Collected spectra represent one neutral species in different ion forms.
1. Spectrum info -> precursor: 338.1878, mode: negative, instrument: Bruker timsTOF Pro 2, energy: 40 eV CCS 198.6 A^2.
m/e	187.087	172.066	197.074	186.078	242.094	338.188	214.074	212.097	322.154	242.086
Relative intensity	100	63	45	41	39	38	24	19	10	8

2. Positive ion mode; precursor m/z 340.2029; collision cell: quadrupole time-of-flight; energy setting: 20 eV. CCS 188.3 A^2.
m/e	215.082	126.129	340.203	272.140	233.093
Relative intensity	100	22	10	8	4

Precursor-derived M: 339.1951 from 338.1878 as [M-H]-; 339.1956 from 340.2029 as [M+H]+.
formula: C20H25N3O2
fragments: from the [M+H]+ precursor, 272.140 C15H18N3O2+, 215.082 C12H11N2O2+, 126.129 C8H16N+
smiles: COc1cccc(-c2nc(C(=O)N(C3CCCC3)C3CC3)c(C)[nH]2)c1
